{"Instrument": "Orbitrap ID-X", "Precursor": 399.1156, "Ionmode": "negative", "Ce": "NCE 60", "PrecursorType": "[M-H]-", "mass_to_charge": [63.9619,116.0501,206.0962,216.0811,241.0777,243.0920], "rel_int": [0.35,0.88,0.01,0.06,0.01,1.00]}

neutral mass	400.1245
formula	C24H20N2O2S
groups	sulfonamide, benzene ring, indole
name	IBR2
smiles	O=S(=O)(Cc1ccccc1)N1C=Cc2ccccc2C1c1c[nH]c2ccccc12
